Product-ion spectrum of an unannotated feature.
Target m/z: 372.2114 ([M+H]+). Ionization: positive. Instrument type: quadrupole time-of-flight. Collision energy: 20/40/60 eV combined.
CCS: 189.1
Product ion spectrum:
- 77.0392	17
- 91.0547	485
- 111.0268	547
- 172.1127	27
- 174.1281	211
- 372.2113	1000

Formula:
C21H29N3OS
Enter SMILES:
Cc1ccsc1CNC(=O)CN(C)CC1CCN(Cc2ccccc2)C1
